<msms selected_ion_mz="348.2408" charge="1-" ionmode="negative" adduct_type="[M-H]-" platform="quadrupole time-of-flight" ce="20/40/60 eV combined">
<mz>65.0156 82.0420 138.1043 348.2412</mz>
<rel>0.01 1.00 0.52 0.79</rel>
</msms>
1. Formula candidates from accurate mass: C18H31N5O2 (+0.9 ppm), C13H32ClN9 (+3.3 ppm), C16H36N3O3P (-3.9 ppm), C17H36ClN3O2 (-4.4 ppm), C16H30F3N5 (+7.9 ppm); 11 CHNOPSFCl formulas within 10 ppm
2. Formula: C18H31N5O2
3. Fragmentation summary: 138.1043 C7H12N3-; 82.0420 C3H4N3-
4. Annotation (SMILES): CC(C)(C)n1nccc1NC(=O)NC1CCN(CC2CCOC2)CC1
